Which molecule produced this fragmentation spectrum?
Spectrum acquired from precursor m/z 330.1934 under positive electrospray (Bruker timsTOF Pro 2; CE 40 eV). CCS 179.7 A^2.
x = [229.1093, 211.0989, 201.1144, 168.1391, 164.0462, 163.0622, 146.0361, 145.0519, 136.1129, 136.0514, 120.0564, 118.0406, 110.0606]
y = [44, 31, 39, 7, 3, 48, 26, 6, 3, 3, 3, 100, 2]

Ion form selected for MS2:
[M+H]+
Which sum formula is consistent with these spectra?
C17H23N5O2
SMILES:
CCc1nnc(C2CCCN(C(=O)c3cnc(C)nc3C)C2C)o1
